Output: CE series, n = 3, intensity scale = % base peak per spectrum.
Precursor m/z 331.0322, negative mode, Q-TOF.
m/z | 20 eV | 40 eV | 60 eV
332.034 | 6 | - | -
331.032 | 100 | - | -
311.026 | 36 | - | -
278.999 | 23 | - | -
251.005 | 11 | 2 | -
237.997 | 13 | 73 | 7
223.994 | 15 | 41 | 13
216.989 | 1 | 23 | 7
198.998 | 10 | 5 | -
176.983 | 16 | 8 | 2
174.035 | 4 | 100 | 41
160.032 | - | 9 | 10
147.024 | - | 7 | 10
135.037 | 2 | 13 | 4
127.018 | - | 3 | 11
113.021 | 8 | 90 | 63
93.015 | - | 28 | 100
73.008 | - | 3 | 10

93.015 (C6H2F-) becomes the base peak at high energy, while 331.032 (C11H9F2N4O4S-) holds that role at low energy.
ADDUCT: [M-H]-
FORMULA: C11H10F2N4O4S
SMILES: COC(=O)Cn1cnc(NS(=O)(=O)c2ccc(F)cc2F)n1
NAME: methyl 2-[3-(2,4-difluorobenzenesulfonamido)-1H-1,2,4-triazol-1-yl]acetate
